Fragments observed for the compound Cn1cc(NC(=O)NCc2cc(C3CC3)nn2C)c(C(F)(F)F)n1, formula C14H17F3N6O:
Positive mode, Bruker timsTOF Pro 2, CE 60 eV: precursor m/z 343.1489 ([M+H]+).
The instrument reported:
++ 5 to 30%: 77.040,80.050,93.058,119.061,121.077,123.092,172.032,178.098
+++ over 30%: 94.066,95.062,135.092,150.067
CCS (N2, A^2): 175.6
